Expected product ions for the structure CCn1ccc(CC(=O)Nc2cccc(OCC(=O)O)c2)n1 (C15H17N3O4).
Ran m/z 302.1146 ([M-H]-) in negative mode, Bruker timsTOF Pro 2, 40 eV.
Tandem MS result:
strong (>30%): 108.0457
medium (5-30%): 244.1097 134.0241
weak (<5%): 135.0557 122.0606 107.0376
